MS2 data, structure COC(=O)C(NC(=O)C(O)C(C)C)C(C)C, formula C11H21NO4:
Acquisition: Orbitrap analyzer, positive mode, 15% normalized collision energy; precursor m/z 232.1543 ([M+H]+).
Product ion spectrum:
172.1334, int 100.0 | 132.1020, int 57.9 | 72.0807, int 35.8 | 232.1547, int 16.1 | 200.1283, int 14.2
